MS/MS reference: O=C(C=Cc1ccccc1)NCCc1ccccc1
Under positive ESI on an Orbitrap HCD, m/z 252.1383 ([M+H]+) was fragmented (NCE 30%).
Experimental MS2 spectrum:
big peaks [over 30%]	105.070 / 131.049
mid-size peaks [5 to 30%]	103.054
small peaks [up to 5%]	252.138
